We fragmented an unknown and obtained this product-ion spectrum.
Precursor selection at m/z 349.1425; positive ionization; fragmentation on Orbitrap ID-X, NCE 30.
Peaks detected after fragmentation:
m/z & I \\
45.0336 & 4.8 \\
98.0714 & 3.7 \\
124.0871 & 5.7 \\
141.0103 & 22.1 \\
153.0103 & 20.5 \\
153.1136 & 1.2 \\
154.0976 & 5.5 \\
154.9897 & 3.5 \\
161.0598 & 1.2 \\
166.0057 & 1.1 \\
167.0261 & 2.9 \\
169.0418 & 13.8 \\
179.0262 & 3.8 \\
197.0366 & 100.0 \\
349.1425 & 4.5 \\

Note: [M+H]+ assumed; M = 349.1425 - 1.0073 = 348.1352 Da.
41 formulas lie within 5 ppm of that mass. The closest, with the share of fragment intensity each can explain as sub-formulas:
C17H21ClN4O2 -0.2 ppm, 100%
C16H21N4O3P +0.3 ppm, 100%
C12H18F2N6O4 -1.5 ppm, 100%
C13H22FN4O4P -3.0 ppm, 100%
C15H20N6O2S -4.7 ppm, 100%
In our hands C17H21ClN4O2 and C16H21N4O3P covered the product ions equally; we went with C17H21ClN4O2 (-0.2 ppm, RDBE 9).
Fragment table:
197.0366 C10H10ClO2+, loss of C7H12N4
169.0418 C9H10ClO+, loss of C8H12N4O
153.0103 C8H6ClO+, loss of C9H16N4O
141.0103 C7H6ClO+, loss of C10H16N4O
124.0871 C6H10N3+, loss of C11H12ClNO2
With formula C17H21ClN4O2, the structure that explains the spectrum is CCCOc1ccc(Cl)cc1C(=O)N1CC(n2nc(C)nc2C)C1.
